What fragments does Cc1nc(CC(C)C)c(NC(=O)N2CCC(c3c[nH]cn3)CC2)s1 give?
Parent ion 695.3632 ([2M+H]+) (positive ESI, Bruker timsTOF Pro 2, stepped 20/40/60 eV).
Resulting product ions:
123.091	37
152.119	474
197.075	562
348.185	999
CCS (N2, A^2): 268.1
